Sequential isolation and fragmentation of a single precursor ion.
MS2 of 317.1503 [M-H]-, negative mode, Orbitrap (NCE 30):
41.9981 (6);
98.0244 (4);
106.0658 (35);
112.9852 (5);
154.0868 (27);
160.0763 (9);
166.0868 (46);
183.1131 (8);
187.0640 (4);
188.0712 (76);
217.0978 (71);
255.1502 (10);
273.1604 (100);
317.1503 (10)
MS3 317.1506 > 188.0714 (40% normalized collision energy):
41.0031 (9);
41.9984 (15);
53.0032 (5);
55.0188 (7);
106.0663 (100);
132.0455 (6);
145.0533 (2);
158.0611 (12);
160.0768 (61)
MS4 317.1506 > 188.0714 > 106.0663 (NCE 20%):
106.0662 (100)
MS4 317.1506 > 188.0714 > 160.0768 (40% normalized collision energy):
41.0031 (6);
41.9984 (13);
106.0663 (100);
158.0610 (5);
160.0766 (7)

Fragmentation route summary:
C17H21N2O4- -(C6H11NO2)-> C11H10NO2- -(C4H2O2)-> C7H8N-
C17H21N2O4- -(C6H11NO2)-> C11H10NO2- -(CO)-> C10H10NO-
Proposed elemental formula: C17H22N2O4
Assigned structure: Cc1ccc(NC(=O)C2CC(=O)N(CC(C)C)C2)cc1C(=O)O
